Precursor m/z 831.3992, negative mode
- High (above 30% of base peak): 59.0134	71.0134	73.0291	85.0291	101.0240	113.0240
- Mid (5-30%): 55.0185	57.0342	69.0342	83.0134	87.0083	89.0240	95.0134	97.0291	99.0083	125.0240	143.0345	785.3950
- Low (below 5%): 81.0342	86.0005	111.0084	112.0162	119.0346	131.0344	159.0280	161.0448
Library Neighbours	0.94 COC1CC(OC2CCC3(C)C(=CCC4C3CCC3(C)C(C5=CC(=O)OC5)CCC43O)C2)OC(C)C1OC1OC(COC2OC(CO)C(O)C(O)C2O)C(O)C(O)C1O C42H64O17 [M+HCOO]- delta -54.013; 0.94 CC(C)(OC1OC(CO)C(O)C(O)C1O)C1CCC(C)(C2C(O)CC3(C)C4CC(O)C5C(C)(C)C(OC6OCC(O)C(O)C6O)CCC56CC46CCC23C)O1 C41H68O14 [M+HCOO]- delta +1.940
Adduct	[M+HCOO]-
Formula	C39H62O16
Diagnostic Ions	113.0240 = hexuronic-acid or hexose ring fragment, 59.0134 = acetate or sugar cross-ring ion
Smiles	C12(C)CCC(OC3OC(CO)C(OC4OC(C)C(O)C(O)C4O)C(O)C3OC3OC(CO)C(O)C(O)C3O)CC1CCC1C3CC=C(C(C)=O)C3(C)CCC12
Instrument	Orbitrap ID-X
Collision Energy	stepped or merged NCE 15/20/60
